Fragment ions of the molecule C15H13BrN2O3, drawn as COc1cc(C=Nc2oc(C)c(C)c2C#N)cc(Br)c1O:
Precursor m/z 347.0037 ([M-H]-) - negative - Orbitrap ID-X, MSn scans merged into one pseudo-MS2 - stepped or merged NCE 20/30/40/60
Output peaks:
>30%: 78.9182 [Br-]	347.0021 [C15H12BrN2O3-]
5-30%: 233.0374	331.9786 [C14H9BrN2O3-]
<5%: 41.9982	175.0127	176.0159
